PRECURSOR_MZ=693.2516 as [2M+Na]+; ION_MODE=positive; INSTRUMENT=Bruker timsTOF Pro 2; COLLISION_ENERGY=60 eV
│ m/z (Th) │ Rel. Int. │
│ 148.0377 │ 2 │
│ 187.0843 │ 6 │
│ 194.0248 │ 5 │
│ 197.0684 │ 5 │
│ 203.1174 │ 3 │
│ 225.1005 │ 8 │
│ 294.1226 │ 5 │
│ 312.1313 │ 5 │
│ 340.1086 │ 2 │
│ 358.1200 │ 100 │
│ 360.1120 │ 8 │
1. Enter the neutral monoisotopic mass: 335.1304
2. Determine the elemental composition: C16H21N3O3S
3. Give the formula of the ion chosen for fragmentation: C32H42N6NaO6S2+
4. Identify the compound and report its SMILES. CCC(=O)N1CSCC1C(=O)Nc1cc(NC(C)=O)ccc1C
5. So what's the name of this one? N-(5-acetamido-2-methylphenyl)-3-propanoyl-1,3-thiazolidine-4-carboxamide
